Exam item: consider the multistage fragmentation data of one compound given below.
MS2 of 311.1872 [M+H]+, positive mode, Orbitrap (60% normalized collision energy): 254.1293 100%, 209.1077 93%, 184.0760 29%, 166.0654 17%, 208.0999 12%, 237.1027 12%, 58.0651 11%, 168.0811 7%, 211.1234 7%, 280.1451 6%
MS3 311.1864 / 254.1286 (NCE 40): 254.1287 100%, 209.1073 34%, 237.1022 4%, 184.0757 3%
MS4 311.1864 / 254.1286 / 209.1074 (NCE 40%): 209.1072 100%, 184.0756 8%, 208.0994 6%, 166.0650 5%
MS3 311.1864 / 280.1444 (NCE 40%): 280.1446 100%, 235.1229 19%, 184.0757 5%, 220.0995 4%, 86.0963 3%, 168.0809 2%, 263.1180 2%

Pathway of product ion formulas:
C18H23N4O+, minus C3H7N gives C15H16N3O+, minus CH3NO gives C14H13N2+
C18H23N4O+, minus CH5N gives C17H18N3O+
Question: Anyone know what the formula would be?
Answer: C18H22N4O
Question: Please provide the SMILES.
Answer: Cc1ccccc1-c1cc(N2CCN(C)CC2)ncc1C(N)=O
